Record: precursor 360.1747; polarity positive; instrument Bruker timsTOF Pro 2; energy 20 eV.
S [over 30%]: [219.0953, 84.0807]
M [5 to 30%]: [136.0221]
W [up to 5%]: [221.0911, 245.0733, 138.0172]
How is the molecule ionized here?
[M+H]+
State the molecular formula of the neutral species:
C19H25N3O2S
Note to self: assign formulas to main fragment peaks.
219.0953 C12H15N2S+; 136.0221 C7H6NS+; 84.0807 C5H10N+
What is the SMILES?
O=C(NC1CCC(O)CC1)N1CCCCC1c1nc2ccccc2s1
